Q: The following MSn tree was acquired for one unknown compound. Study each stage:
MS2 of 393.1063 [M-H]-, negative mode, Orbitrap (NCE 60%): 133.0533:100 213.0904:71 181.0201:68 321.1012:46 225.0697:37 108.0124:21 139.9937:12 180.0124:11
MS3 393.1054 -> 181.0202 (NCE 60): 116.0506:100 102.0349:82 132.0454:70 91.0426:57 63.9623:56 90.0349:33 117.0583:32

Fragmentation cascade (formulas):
C17H21N4O3S2- -(C9H14N3OS)-> C8H7NO2S-
Q: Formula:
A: C17H22N4O3S2
Q: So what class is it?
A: Organoheterocyclic compounds > Pyrrolidines > Phenylpyrrolidines
Q: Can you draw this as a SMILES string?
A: Cc1cnc(NC(=O)c2cc(S(=O)(=O)N(C)C)ccc2N2CCCC2)s1
